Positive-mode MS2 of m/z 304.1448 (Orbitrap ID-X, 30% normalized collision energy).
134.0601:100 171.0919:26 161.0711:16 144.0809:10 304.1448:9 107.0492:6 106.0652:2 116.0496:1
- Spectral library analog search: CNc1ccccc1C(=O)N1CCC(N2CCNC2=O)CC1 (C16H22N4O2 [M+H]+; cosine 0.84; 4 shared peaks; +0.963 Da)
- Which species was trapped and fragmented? [M+H]+
- Molecular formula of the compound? C19H17N3O
- Fragment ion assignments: 171.0919 C11H11N2+; 161.0711 C9H9N2O+; 144.0809 C10H10N+; 134.0601 C8H8NO+; 107.0492 C7H7O+
- Which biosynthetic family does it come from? Alkaloids / Anthranilic acid alkaloids / Benzodiazepine alkaloids
- SMILES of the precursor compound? CN1c2ccccc2C(=O)N2CCc3c([nH]c4ccccc34)C21
- Title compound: Evodiamine
- Family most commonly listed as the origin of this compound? Rutaceae
